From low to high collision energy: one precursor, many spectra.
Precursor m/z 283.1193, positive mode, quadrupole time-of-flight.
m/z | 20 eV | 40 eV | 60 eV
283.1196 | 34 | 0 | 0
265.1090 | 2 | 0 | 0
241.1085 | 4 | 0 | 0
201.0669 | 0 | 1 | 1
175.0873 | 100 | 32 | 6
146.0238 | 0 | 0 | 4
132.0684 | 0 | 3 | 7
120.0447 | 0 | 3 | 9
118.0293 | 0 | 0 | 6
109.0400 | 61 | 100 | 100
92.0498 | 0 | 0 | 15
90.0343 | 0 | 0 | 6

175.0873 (C10H11N2O+) dominates at low energy and 109.0400 (C5H5N2O+) at high energy.
{"adduct": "[M+H]+", "fragments": "175.0873 C10H11N2O+, 109.0400 C5H5N2O+, 92.0498 C6H6N+", "formula": "C15H14N4O2", "smiles": "Cc1cc(C(=O)Nc2cccc(-c3ncc(C)o3)c2)[nH]n1"}
